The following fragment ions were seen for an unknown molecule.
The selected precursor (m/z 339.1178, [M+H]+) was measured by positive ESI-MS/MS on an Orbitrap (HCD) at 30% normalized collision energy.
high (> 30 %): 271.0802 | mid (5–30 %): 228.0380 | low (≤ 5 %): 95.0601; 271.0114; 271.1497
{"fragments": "271.0802 C11H10F3N4O+, 228.0380 C9H5F3N3O+", "formula": "C14H13F3N6O", "rdbe": "10", "groups": "amide; pyridine; pyrazole; trifluoromethyl", "smiles": "Cn1nc(C(F)(F)F)c2cc(C(=O)NCCn3cccn3)cnc21"}
